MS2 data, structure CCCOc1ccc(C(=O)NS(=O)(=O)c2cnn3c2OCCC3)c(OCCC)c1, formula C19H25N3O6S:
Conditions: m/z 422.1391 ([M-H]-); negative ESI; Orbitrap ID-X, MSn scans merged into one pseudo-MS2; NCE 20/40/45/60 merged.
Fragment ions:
m_z = { 95.0251,105.0221,422.1390,176.0716,133.0169,77.9654,41.9983,134.0247,177.0557,111.0564,79.9572,202.0289,93.0458,41.0031,177.0339,67.0298 };
h = { 1.00,0.80,0.68,0.61,0.49,0.44,0.27,0.23,0.22,0.18,0.17,0.16,0.13,0.12,0.12,0.10 };
